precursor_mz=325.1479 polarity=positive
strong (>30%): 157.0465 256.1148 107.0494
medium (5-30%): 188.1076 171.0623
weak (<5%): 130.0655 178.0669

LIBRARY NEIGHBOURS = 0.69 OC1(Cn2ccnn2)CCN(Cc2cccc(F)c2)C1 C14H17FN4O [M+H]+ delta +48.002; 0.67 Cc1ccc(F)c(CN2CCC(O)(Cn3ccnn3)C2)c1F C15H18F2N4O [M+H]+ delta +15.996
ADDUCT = [M+H]+
NEUTRAL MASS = 324.1398
FORMULA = C15H18F2N4O2
DIAGNOSTIC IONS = 107.0494 = hydroxybenzyl
GROUPS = amide; benzene ring
SMILES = CC(Cn1cncn1)NC(=O)CCc1ccc(OC(F)F)cc1
INSTRUMENT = Bruker timsTOF Pro 2
COLLISION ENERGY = 40 eV
CCS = 162.6
